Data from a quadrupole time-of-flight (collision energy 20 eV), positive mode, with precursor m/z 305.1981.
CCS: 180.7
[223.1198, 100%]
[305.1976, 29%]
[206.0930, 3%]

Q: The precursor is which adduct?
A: [M+H]+
Q: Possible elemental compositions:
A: C16H24N4O2 (+3.0 ppm), C15H29ClN2O2 (-3.1 ppm), C11H25ClN8 (+5.8 ppm), C15H28O6 (+7.3 ppm); 13 CHNOPSFCl formulas within 10 ppm
Q: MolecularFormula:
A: C16H24N4O2
Q: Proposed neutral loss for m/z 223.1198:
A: C6H10
Q: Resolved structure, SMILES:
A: CC1CN(c2cncc(OC3CCCCC3)n2)CC1C(N)=O
